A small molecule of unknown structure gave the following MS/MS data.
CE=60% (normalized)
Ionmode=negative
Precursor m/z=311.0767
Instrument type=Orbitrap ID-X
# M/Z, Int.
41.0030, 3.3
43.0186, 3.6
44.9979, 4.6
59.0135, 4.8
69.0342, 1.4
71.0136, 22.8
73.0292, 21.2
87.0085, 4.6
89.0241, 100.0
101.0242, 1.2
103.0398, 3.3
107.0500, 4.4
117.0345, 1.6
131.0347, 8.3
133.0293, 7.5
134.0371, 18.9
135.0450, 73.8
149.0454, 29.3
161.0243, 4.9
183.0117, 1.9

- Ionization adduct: [M-H]-
- Identify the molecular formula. C14H16O8
- What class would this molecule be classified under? Hydroxycinnamic acids and derivatives
- Please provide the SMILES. CC(O)(C(=O)O)C(O)COC(=O)C=Cc1ccc(O)c(O)c1
- Name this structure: 4-[(E)-3-(3,4-dihydroxyphenyl)prop-2-enoyl]oxy-2,3-dihydroxy-2-methylbutanoic acid
